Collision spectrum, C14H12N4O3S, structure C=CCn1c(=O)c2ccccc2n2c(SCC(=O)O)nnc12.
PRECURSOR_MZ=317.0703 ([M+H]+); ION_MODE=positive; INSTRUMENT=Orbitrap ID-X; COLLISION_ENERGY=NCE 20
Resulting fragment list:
peak_list <- data.frame(mz = c(257.0490, 258.0570, 299.0598, 317.0702),
  RelativeIntensity = c(5, 2, 15, 100),
  ann = c("C12H9N4OS+", NA, "C14H11N4O2S+", "C14H13N4O3S+"))
